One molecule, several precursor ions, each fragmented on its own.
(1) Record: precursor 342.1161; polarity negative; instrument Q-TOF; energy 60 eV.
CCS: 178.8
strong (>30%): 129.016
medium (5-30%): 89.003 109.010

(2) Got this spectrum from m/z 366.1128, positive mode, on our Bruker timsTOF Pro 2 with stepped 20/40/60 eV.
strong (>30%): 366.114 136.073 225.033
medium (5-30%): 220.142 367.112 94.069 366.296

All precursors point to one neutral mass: 343.1234 from 342.1161 as [M-H]-; 343.1236 from 366.1128 as [M+Na]+.
formula	C16H19F2NO5
fragments	from the [M+Na]+ precursor, 136.073 C6H11NNaO+
smiles	CC(Oc1ccc(F)c(F)c1)C(=O)N(CC(=O)O)C1CCOCC1
